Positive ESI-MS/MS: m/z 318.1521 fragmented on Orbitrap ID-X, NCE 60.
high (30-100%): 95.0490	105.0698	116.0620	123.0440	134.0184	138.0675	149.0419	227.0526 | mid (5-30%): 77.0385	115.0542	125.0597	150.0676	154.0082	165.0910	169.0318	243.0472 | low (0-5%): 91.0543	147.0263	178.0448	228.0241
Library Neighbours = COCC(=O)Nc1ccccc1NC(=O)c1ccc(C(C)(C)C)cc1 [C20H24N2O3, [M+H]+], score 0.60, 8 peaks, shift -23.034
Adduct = [M+H]+
Candidate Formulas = C18H23NO2S (-0.4 ppm), C8H21F2N7O2S (+0.9 ppm), C13H23F4NOS (+3.7 ppm), C9H23N3O9 (+4.4 ppm), C11H20FN7OS (+4.5 ppm); 18 CHNOPSFCl formulas within 5 ppm
Formula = C18H23NO2S
Fragments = 149.0419 C9H9S+, 138.0675 C8H10O2+, 123.0440 C7H7O2+, 116.0620 C9H8+, 95.0490 C6H7O+
Smiles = CNC(C)Cc1ccccc1Sc1ccc(OC)c(OC)c1
